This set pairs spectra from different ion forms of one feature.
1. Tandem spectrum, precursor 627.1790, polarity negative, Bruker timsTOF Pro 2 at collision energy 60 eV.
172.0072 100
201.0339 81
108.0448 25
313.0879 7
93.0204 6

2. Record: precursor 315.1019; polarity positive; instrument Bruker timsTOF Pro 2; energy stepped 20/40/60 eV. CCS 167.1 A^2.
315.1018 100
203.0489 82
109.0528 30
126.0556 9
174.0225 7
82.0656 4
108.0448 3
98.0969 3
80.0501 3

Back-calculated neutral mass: 314.0931 from 627.1790 as [2M-H]-, 314.0946 from 315.1019 as [M+H]+.
Which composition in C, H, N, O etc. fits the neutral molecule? C13H18N2O5S. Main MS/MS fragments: from the [2M-H]- precursor, 201.0339 C7H9N2O3S-; 172.0072 C6H6NO3S-; 108.0448 C6H6NO-. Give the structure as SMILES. COc1cncc(S(=O)(=O)N(C)C2(C(=O)O)CCCC2)c1.
